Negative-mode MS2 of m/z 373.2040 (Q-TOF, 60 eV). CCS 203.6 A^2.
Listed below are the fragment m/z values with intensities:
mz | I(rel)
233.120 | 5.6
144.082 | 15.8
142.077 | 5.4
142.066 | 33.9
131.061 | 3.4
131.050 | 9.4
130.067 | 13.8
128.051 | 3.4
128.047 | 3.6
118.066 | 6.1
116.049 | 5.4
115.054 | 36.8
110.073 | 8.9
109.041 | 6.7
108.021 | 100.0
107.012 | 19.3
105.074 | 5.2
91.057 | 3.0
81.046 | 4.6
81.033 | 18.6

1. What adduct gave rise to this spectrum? [M-H]-
2. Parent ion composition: C23H25N4O-
3. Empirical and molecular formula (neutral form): C23H26N4O
4. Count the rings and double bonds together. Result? 13
5. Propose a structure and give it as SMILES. CCn1cc(NC(=O)N(Cc2ccc(C)cc2)C2CCc3ccccc32)cn1
